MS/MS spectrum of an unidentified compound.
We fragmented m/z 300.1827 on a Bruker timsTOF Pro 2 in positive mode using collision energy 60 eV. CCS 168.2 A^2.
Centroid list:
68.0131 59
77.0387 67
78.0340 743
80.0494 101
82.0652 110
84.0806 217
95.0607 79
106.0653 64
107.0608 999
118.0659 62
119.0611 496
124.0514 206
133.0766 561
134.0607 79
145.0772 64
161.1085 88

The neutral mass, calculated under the [M+H]+ assumption, is 300.1827 - 1.0073 = 299.1754 Da.
10 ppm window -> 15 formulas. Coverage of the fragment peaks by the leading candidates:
C13H22FN5O2 -1.1 ppm, 98%
C16H21N5O +2.7 ppm, 100%
C14H26N3O2P -2.8 ppm, 98%
Tied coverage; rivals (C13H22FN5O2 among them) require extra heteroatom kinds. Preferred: C16H21N5O, +2.7 ppm, RDBE 9.
Explained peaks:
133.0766 C8H9N2+, loss of C8H13N3O
119.0611 C7H7N2+, loss of C9H15N3O
107.0608 C6H7N2+, loss of C10H15N3O
84.0806 C5H10N+, loss of C11H12N4O
78.0340 C5H4N+, loss of C11H18N4O
Best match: CCOc1cc(N2CCC(CNc3ccccn3)C2)ncn1 [C16H21N5O]
